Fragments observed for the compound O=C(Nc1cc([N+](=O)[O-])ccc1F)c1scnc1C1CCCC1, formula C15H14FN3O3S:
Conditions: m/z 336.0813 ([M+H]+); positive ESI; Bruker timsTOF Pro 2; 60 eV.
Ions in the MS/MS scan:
85.0115 274
91.0551 632
97.0114 573
98.0088 624
110.0073 160
112.0224 999
118.0659 194
119.0496 180
124.0223 430
125.0423 184
135.0266 195
136.0226 159
138.0015 510
150.0373 231
152.0171 303
152.0539 187
154.0692 549
162.0374 246
172.0566 221
185.0638 168
